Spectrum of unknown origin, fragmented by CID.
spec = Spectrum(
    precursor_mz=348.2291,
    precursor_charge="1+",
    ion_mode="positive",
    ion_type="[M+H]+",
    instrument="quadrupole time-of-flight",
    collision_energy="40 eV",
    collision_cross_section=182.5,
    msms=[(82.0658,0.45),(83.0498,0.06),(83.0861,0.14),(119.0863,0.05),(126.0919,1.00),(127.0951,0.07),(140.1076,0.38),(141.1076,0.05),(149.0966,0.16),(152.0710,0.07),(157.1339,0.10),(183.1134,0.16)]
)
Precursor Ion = C19H30N3O3+
Formula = C19H29N3O3
Smiles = O(C)c1ccc(C)cc1CCNC(=O)N1CCC(CC(=O)NC)CC1
